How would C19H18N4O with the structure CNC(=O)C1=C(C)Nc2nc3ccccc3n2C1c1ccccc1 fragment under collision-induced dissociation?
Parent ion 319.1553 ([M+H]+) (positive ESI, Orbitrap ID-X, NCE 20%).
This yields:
56.049	4
134.071	18
155.049	4
160.051	3
186.091	23
262.134	3
288.114	98
319.156	100
